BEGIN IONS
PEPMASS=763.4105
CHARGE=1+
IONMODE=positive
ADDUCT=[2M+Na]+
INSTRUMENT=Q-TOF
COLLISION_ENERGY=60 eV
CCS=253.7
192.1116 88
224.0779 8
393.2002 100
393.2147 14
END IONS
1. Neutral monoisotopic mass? 370.2117
2. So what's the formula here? C19H26N6O2
3. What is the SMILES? Cc1nc2ccccc2n1CCNC(=O)N1CCC(N2CCNC2=O)CC1
